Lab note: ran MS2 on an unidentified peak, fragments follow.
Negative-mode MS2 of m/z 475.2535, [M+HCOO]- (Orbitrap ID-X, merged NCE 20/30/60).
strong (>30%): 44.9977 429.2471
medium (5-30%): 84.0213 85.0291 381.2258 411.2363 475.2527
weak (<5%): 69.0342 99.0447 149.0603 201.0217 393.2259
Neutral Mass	430.2567
Formula	C22H38O8
Rdbe	4
Class	Organic oxygen compounds > Organooxygen compounds > Carbohydrates and carbohydrate conjugates
Groups	alcohol, methoxy, epoxide
Smiles	COC1OC(OC)C(O)(CCC2(C)C(C)CCC3(C)C2CC(O)C(O)C32CO2)C1O
